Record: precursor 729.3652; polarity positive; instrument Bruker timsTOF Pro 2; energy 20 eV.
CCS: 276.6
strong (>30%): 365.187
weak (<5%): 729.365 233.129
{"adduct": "[2M+H]+", "formula": "C22H24N2O3", "fragments": "365.187 C22H25N2O3+", "rdbe": "12", "smiles": "Cc1cccc(N2CC(C(=O)NC3c4ccccc4CC3O)CC2=O)c1C", "name": "1-(2,3-dimethylphenyl)-N-(2-hydroxy-2,3-dihydro-1H-inden-1-yl)-5-oxopyrrolidine-3-carboxamide"}
